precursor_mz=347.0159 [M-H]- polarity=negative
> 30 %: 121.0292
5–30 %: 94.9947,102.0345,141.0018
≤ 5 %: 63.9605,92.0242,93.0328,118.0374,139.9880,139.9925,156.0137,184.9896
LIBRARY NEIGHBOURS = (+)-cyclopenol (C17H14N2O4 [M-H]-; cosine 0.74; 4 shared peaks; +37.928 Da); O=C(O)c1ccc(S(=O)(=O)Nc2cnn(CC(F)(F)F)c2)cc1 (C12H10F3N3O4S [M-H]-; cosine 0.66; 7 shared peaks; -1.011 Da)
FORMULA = C12H10F2N2O6S
FRAGMENTS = 141.0018 C6H5O2S-; 121.0292 C7H5O2-; 63.9605 O2S-
SMILES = Cc1onc(OC(F)F)c1NS(=O)(=O)c1cccc(C(=O)O)c1
INSTRUMENT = Bruker timsTOF Pro 2
COLLISION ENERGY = 60 eV
CCS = 174.3
